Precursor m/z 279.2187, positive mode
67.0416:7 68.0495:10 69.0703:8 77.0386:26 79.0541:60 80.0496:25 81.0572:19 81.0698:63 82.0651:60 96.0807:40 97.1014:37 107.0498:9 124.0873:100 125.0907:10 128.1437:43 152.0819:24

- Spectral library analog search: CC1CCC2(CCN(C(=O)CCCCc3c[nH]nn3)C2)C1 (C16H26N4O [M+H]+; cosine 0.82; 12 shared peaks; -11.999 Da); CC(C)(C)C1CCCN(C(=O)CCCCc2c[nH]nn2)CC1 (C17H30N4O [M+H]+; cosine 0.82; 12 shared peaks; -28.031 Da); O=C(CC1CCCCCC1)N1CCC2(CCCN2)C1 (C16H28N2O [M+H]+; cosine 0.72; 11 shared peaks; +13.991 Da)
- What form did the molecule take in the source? [M+H]+
- Neutral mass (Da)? 278.2107
- Possible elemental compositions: C15H26N4O (+2.7 ppm), C13H31N2O2P (-3.2 ppm), C14H30O5 (+7.5 ppm), C8H23FN10 (+8.3 ppm), C12H30N4OS (-9.4 ppm); 7 CHNOPSFCl formulas within 10 ppm
- Molecular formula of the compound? C15H26N4O
- how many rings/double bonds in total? 5
- Structure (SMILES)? CC1CCC(N(C)C(=O)CCCCc2c[nH]nn2)CC1
- Instrument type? Bruker timsTOF Pro 2
- Which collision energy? 40 eV
- CCS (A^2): 172.4
